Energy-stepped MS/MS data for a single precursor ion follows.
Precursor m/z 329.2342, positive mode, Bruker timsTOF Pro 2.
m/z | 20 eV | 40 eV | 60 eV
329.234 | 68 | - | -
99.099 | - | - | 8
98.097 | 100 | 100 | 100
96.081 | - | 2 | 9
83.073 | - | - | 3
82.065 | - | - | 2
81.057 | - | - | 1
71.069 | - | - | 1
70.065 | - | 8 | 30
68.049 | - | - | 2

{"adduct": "[M+H]+", "fragments": "98.097 C6H12N+; 70.065 C4H8N+", "formula": "C19H28N4O", "smiles": "CN1CCCC(N2CCN(CCOc3ccccc3C#N)CC2)C1"}
